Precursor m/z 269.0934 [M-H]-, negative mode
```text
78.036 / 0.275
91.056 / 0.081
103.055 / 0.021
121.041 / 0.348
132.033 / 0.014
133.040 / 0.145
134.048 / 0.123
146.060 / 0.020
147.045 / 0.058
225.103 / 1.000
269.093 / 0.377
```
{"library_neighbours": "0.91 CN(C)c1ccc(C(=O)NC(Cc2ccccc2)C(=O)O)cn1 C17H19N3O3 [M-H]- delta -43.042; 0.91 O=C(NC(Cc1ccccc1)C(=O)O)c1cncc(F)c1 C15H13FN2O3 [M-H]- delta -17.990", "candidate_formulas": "C15H14N2O3 (+0.9 ppm), C12H21ClF2S (-5.1 ppm), C10H23ClN2S2 (+5.8 ppm), C8H11FN8O2 (+6.6 ppm), C9H19ClN2O5 (+9.0 ppm); 29 CHNOPSFCl formulas within 10 ppm", "formula": "C15H14N2O3", "smiles": "O=C(NC(Cc1ccccc1)C(=O)O)c1cccnc1", "instrument": "Bruker timsTOF Pro 2", "collision_energy": "stepped 20/40/60 eV", "ccs": "163.3"}
